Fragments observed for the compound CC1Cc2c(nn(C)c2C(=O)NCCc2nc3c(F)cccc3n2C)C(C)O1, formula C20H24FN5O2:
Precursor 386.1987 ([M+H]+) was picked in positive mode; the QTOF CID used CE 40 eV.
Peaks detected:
high (> 30 %)	177.083 [C10H10FN2+]
mid (5–30 %)	220.089 [C11H11FN3O+]	193.098 [C10H13N2O2+]	149.072
low (≤ 5 %)	175.088
CCS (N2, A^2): 198.2
